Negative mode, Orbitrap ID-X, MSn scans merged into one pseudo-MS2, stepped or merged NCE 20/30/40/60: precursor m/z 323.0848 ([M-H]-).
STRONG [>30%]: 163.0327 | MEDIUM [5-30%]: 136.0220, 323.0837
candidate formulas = C16H18FO4P (-1.8 ppm), C12H21ClN2O4S (+3.1 ppm), C18H16N2O2S (-3.6 ppm), C11H21N2O5PS (+3.7 ppm); 36 CHNOPSFCl formulas within 5 ppm
formula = C18H16N2O2S
fragments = 163.0327 C8H7N2S-; 136.0220 C7H6NS-
smiles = Cc1ccc2nc(NC(=O)Cc3ccc4c(c3)CCO4)sc2c1
